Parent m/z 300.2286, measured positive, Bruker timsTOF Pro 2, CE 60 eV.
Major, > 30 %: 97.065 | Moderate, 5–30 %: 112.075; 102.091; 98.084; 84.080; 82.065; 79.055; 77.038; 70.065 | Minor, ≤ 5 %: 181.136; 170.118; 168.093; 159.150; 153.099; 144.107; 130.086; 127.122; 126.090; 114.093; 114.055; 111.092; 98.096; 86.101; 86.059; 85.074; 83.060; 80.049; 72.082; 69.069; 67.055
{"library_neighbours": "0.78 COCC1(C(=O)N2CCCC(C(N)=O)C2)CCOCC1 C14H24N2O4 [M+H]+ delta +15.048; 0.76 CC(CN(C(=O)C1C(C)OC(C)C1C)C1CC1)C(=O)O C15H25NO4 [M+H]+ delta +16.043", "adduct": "[M+H]+", "formula": "C15H29N3O3", "fragments": "112.075 C6H10NO+, 102.091 C5H12NO+, 98.084 C5H10N2+, 97.065 C6H9O+, 84.080 C5H10N+, 79.055 C6H7+, 77.038 C6H5+, 70.065 C4H8N+", "groups": "amide; methoxy; primary amine; tertiary amine; piperazine", "smiles": "COCCN1CCN(C(=O)C2(C)CC(N)CCO2)CC1C"}
